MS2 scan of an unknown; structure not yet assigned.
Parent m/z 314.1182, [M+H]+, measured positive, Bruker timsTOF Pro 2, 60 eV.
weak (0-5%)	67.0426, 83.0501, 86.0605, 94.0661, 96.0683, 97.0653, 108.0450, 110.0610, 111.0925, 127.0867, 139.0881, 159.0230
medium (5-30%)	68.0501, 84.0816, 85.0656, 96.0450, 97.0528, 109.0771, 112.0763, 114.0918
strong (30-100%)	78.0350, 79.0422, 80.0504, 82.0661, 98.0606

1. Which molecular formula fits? C13H19N3O4S
2. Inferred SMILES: CNC(=O)C1(COC)CCCN1S(=O)(=O)c1cccnc1
